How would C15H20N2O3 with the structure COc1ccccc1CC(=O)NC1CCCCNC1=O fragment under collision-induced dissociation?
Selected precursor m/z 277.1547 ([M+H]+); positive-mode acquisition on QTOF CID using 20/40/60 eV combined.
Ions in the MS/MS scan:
30-100% | 84.0812 [C5H10N+], 91.0546 [C7H7+], 121.0653 [C8H9O+], 129.1029 [C6H13N2O+]
5-30% | 277.1548 [C15H21N2O3+]
